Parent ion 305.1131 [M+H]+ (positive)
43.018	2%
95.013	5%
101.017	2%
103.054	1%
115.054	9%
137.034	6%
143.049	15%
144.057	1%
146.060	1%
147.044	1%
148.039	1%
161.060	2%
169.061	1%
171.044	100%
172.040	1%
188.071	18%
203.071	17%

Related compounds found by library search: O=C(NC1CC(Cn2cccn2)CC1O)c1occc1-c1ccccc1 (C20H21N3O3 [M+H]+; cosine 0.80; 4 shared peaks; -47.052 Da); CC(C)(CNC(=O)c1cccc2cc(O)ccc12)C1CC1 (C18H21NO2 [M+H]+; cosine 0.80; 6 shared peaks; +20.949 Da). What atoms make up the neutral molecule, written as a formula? C15H16N2O5. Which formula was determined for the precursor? C15H17N2O5+. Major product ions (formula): 203.071 C12H11O3+; 188.071 C11H10NO2+; 171.044 C11H7O2+. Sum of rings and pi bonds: 9. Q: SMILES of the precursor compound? COC(=O)C1C2c3ccccc3OC1(C)NC(=O)N2C(C)=O. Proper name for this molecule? (Chimeric precursor selection). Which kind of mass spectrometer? Orbitrap ID-X. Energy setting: NCE 60%.
